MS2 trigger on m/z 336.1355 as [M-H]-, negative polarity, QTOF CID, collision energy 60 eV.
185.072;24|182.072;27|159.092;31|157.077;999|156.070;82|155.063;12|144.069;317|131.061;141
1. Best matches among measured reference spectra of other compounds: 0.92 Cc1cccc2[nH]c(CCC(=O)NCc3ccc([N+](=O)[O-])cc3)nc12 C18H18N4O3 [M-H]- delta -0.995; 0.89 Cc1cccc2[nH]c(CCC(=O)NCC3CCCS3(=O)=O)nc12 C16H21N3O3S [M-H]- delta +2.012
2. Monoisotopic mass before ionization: 337.1426
3. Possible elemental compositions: C19H19N3O3 (+0.4 ppm), C15H23F3NO2P (+2.7 ppm), C13H20N7O2P (+3.5 ppm), C14H28ClN3S2 (+4.3 ppm); 51 CHNOPSFCl formulas within 10 ppm
4. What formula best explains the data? C19H19N3O3
5. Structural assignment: Cc1cccc2[nH]c(CCC(=O)NCc3cccc(C(=O)O)c3)nc12
6. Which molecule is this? 3-{[3-(4-methyl-1H-1,3-benzodiazol-2-yl)propanamido]methyl}benzoic acid
